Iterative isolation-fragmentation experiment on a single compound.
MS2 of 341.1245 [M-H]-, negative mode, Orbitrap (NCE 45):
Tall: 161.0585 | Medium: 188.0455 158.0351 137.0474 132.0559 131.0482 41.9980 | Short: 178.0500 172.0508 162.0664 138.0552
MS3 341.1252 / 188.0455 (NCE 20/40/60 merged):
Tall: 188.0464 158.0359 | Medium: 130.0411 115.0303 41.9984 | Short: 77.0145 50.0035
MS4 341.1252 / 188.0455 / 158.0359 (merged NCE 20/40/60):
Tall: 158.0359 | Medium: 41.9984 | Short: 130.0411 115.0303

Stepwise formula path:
C17H17N4O4-, minus C8H11NO2 gives C9H6N3O2-, minus CH2O gives C8H4N3O-
Give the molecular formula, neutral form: C17H18N4O4
Assigned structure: O(CC(=O)Nc1ccc2nc(CO)[nH]c2c1)c1cn(C)c(C)cc1=O
